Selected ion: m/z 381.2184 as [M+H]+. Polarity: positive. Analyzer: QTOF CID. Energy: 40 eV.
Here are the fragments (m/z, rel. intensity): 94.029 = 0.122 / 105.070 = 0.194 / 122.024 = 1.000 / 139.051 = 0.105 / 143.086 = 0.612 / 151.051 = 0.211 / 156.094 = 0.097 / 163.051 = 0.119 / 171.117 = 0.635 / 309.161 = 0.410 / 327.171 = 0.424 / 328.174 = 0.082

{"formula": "C23H28N2O3", "smiles": "c1cc(CC2(O)CCN(C(=O)c3ccnc(OC4CCC4)c3)CC2)ccc1C"}
